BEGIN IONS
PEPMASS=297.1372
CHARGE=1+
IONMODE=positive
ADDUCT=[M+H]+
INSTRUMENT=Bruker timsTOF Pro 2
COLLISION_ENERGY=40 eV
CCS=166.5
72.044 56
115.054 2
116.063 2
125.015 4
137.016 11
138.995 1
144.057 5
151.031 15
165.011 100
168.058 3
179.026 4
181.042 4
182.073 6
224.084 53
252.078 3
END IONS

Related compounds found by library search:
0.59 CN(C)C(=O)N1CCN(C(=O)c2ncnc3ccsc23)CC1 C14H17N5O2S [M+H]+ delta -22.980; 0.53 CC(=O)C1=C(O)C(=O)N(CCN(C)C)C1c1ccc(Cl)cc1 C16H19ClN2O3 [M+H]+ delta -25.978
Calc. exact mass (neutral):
296.1292
Which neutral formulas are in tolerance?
C8H21ClN8S (+0.3 ppm), C15H21ClN2O2 (+2.6 ppm), C13H20N4O2S (-2.6 ppm); 29 CHNOPSFCl formulas within 10 ppm
Candidate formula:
C15H21ClN2O2
Which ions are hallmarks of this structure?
125.015 = chlorobenzyl
Anyone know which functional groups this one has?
amide, benzene ring, aryl chloride
Structure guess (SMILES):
CN(C)C(=O)CC(CC(=O)N(C)C)c1ccc(Cl)cc1
Common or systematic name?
3-(4-chlorophenyl)-N,N,N',N'-tetramethylpentanediamide
